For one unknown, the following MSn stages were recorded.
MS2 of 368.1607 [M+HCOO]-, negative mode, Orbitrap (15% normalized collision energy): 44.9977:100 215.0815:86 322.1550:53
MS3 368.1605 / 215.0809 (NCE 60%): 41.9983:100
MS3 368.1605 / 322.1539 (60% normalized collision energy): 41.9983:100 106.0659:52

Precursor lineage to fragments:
C20H22N3O4-, minus C8H11NO2 gives C12H11N2O2-
C20H22N3O4-, minus CH2O2 gives C19H20N3O2-
Which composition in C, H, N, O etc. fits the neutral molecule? C19H21N3O2
Predicted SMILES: Cc1ccccc1NC(=O)NCC(O)c1ccc2c(ccn2C)c1
